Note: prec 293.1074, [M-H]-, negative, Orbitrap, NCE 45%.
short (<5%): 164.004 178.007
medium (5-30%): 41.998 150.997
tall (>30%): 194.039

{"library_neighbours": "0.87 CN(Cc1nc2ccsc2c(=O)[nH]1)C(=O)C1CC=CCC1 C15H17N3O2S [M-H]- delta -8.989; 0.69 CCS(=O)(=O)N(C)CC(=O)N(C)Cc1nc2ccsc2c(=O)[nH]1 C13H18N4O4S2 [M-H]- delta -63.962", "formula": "C13H18N4O2S", "fragments": "194.039 C8H8N3OS-, 150.997 C6H3N2OS-, 41.998 CNO-", "rdbe": "7", "smiles": "CCCC(N)C(=O)N(C)Cc1nc(=O)c2sccc2[nH]1", "name": "2-amino-N-methyl-N-({4-oxo-3H,4H-thieno[3,2-d]pyrimidin-2-yl}methyl)pentanamide"}
